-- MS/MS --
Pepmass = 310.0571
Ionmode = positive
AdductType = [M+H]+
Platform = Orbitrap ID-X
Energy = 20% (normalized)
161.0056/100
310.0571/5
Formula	C14H15NO3S2
Rdbe	8
Smiles	CS(=O)(=O)C1CCN(C(=O)c2ccc3sccc3c2)C1
